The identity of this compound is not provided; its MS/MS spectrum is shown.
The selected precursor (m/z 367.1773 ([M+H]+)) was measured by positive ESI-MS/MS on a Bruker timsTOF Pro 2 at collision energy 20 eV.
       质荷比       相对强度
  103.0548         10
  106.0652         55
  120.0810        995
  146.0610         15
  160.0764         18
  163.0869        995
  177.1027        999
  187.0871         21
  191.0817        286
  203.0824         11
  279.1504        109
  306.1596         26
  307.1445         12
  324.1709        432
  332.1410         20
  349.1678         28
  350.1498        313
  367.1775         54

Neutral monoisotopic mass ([M+H]+): 367.1773 - 1.0073 = 366.1700 Da
10 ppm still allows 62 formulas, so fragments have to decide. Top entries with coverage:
C17H23FN4O4 -0.8 ppm, 100%
C20H22N4O3 +2.3 ppm, 100%
C14H23N8O2P +5.1 ppm, 100%
Candidate C20H22N4O3 preferred (+2.3 ppm, RDBE 12); candidates such as C17H23FN4O4 achieve the same coverage only with more heteroatom kinds.
Diagnostic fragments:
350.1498 C20H20N3O3+, loss of ammonia (H3N)
324.1709 C19H22N3O2+, loss of isocyanic acid (CHNO)
177.1027 C10H13N2O+, loss of C10H10N2O2
163.0869 C9H11N2O+, loss of C11H12N2O2
120.0810 C8H10N+, loss of C12H13N3O3; phenylalanine immonium
Putative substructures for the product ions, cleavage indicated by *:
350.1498 *C(=O)NC(Cc1ccccc1)C(=O)NC1CCN(c2ccccc2)C1=O
324.1709 *NC(Cc1ccccc1)C(=O)NC1CCN(c2ccccc2)C1=O
177.1027 *NC1CCN(c2ccccc2)C1=O
163.0869 *C(Cc1ccccc1)NC(N)=O
With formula C20H22N4O3, the structure that explains the spectrum is NC(=O)NC(Cc1ccccc1)C(=O)NC1CCN(c2ccccc2)C1=O.
Can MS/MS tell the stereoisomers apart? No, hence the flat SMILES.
